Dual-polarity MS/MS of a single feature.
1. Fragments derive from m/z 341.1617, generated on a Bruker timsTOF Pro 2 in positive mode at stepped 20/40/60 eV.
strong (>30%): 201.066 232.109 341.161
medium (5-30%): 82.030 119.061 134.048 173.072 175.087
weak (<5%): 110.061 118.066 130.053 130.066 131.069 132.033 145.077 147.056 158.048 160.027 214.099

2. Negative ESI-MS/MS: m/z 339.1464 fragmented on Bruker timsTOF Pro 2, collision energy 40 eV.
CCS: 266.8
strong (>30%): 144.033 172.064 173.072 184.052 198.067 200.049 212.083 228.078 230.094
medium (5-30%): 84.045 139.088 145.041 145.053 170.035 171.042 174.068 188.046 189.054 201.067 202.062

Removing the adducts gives 340.1544 from 341.1617 as [M+H]+, 340.1537 from 339.1464 as [M-H]-.
Formula: C18H20N4O3
Fragments: from the [M-H]- precursor, 228.078 C12H10N3O2-, 212.083 C12H10N3O-, 198.067 C11H8N3O-, 173.072 C10H9N2O-, 172.064 C10H8N2O-
Smiles: CCc1nocc1CN(C)C(=O)c1ccc2[nH]c(=O)n(C3CC3)c2c1
